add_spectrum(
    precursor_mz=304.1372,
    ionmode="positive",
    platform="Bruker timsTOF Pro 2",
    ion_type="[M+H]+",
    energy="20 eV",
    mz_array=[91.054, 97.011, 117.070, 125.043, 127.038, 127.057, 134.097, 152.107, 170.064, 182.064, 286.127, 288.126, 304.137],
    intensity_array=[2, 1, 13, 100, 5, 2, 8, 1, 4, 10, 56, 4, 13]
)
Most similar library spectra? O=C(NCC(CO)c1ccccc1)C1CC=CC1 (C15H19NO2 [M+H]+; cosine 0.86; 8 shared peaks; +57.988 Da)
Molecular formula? C17H21NO2S
Note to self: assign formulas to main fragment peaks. 286.127 C17H20NOS+; 182.064 C9H12NOS+; 134.097 C9H12N+; 125.043 C7H9S+; 117.070 C9H9+
What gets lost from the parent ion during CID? H2O (water) to 286.127
Which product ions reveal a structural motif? 91.054 = benzyl/tropylium
Predicted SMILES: s1cccc1C(C)(C)C(=O)NCC(O)Cc1ccccc1
